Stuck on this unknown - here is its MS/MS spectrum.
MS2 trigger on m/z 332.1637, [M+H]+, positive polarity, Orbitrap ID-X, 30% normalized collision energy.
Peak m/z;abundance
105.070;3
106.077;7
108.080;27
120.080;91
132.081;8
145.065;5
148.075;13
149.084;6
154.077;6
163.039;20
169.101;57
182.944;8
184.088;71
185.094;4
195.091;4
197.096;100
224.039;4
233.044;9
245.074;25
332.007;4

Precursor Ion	C22H22NO2+
Fragments	197.096 C14H13O+, 184.088 C13H12O+, 169.101 C13H13+, 120.080 C8H10N+, 108.080 C7H10N+
Formula	C22H21NO2
Rdbe	13
Smiles	Cc1ccc(-c2ccc(OCC(=O)Nc3cccc(C)c3)cc2)cc1
